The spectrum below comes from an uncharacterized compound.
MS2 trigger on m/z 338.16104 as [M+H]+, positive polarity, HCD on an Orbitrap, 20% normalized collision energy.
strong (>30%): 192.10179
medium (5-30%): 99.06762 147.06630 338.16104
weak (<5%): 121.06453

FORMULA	C18H19N5O2
GROUPS	amide; benzene ring; imidazole
SMILES	CC(Oc1ccccc1)C(=O)NCCn1ccnc1-c1cnccn1
